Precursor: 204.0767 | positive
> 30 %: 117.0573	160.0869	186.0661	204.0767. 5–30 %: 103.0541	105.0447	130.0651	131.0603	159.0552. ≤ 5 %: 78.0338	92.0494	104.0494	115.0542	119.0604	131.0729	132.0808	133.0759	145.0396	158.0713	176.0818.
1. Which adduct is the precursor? [M+H]+
2. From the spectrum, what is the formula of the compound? C10H9N3O2
3. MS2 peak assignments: 186.0661 C10H8N3O+, 160.0869 C9H10N3+, 78.0338 C5H4N+
4. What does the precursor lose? H2O (water) to 186.0661; CO2 (carbon dioxide) to 160.0869
5. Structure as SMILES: Cn1cc(C(=O)O)c(-c2cccnc2)n1
6. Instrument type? Orbitrap ID-X
7. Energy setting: 45% (normalized)
